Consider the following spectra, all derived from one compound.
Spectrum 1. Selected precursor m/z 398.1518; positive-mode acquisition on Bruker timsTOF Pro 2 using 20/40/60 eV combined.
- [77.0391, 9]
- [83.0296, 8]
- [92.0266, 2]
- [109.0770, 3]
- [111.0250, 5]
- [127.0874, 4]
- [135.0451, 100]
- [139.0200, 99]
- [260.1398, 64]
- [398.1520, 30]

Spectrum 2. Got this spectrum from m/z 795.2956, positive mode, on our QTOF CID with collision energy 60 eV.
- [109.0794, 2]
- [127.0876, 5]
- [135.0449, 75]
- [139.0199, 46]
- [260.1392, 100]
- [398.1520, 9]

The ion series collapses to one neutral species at 397.1445 from 398.1518 as [M+H]+, 397.1442 from 795.2956 as [2M+H]+.
Formula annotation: C21H20FN3O4
Write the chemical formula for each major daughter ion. from the [M+H]+ precursor, 260.1398 C14H18N3O2+, 139.0200 C7H4FO2+, 111.0250 C6H4FO+, 83.0296 C5H4F+, 77.0391 C6H5+
Canonical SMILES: C1CN(C(=O)c2ccc(O)cc2F)CCC1c1noc(-c2ccccc2OC)n1
